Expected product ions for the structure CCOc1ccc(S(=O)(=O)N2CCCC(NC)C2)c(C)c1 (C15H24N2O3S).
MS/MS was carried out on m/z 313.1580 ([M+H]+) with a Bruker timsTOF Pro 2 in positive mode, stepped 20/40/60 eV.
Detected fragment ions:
282.1164/100 C14H20NO3S+
313.1592/99 C15H25N2O3S+
107.0499/92 C7H7O+
199.0432/72 C9H11O3S+
135.0816/32 C9H11O+
77.0393/21 C6H5+
123.0449/13
151.0765/12
79.0550/11 C6H7+
91.0549/4 C7H7+
228.0700/3 C10H14NO3S+
82.0657/2 C5H8N+
CCS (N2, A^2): 174.3
